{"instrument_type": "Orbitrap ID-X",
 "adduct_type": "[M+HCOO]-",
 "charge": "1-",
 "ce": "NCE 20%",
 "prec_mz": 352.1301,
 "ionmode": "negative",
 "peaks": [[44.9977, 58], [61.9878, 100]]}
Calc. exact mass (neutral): 307.1321. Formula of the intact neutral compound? C18H17N3O2.
